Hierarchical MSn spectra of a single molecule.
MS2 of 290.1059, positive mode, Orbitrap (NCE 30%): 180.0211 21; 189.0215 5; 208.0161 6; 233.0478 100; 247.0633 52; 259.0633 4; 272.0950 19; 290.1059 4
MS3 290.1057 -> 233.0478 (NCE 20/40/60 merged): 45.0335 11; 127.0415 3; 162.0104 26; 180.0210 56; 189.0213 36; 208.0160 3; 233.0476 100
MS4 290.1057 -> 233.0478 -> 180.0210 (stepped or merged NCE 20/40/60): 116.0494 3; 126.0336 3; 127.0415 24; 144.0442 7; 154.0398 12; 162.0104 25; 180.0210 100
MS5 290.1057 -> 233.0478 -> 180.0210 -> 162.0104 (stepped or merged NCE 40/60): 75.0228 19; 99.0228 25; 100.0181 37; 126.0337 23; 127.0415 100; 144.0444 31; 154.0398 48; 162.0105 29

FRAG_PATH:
C15H17ClN3O+ -(C3H7N)-> C12H10ClN2O+ -(C3H3N)-> C9H7ClNO+ -(H2O)-> C9H5ClN+
Ion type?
[M+H]+
Formula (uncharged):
C15H16ClN3O
Can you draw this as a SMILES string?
CN1CCN(C(=O)c2cc(Cl)c3ccccc3n2)CC1
